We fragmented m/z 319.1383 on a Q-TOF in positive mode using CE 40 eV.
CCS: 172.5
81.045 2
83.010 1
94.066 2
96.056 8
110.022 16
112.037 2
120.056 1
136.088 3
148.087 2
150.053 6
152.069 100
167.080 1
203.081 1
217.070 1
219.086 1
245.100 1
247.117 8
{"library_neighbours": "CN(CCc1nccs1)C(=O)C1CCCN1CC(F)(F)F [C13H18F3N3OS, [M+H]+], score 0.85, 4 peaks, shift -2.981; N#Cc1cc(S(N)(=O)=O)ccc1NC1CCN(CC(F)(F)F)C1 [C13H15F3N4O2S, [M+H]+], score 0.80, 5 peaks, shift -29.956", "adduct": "[M+H]+", "candidate_formulas": "C15H21ClF2N2O (-0.1 ppm), C13H17F3N4O2 (+2.1 ppm), C10H24ClFN4O2S (+5.6 ppm), C15H20F2O5 (+9.9 ppm); 46 CHNOPSFCl formulas within 10 ppm", "formula": "C13H17F3N4O2", "fragments": "247.117 C10H14F3N4+; 152.069 C6H9F3N+; 110.022 C3H3F3N+", "groups": "ester, tertiary amine, pyrrolidine, pyrimidine, trifluoromethyl", "smiles": "C(N1CCC(Nc2ccnc(C(=O)OCC)n2)C1)C(F)(F)F"}
